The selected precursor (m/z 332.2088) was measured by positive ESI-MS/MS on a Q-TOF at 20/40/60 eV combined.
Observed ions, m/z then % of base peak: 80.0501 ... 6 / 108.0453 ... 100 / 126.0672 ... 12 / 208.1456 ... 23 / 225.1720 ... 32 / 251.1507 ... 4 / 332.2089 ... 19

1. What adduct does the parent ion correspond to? [M+H]+
2. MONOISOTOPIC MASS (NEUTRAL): 331.2008
3. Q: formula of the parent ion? C17H26N5O2+
4. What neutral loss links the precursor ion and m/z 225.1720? C6H5NO
5. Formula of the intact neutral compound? C17H25N5O2
6. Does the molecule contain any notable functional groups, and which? amide
7. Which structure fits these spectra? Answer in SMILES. Cc1c[nH]cc1C(=O)NC1CCCCC1Cc1nn(C)c(=O)n1C
